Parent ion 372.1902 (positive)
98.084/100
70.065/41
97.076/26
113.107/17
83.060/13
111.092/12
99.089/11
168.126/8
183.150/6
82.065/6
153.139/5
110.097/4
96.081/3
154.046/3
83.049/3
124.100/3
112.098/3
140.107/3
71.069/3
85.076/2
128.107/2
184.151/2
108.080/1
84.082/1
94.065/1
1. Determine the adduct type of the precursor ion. [M+H]+
2. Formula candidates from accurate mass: C18H24F3N3O2 (+2.3 ppm), C17H35Cl2NOS (+3.5 ppm), C15H31ClFN3O2S (+5.3 ppm); 60 CHNOPSFCl formulas within 10 ppm
3. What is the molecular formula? C18H24F3N3O2
4. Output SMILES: O=C(CN1CCN(CC2CCOC2)CC1)Nc1ccccc1C(F)(F)F
5. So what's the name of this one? 2-{4-[(oxolan-3-yl)methyl]piperazin-1-yl}-N-[2-(trifluoromethyl)phenyl]acetamide
6. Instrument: Bruker timsTOF Pro 2
7. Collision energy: 60 eV
8. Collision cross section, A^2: 182.1
